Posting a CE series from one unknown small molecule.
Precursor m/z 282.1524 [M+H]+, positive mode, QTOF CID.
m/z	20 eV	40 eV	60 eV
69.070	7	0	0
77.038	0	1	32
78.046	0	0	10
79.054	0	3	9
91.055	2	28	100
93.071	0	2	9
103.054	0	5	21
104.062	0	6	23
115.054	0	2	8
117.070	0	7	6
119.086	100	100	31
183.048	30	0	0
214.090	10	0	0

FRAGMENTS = 214.090 C10H16NO2S+, 183.048 C9H11O2S+, 119.086 C9H11+, 104.062 C8H8+, 103.054 C8H7+, 77.038 C6H5+
FORMULA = C15H23NO2S
SMILES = Cc1cc(C)c(S(=O)(=O)N(C)C(C)C2CC2)c(C)c1
NAME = N-(1-cyclopropylethyl)-N,2,4,6-tetramethylbenzene-1-sulfonamide
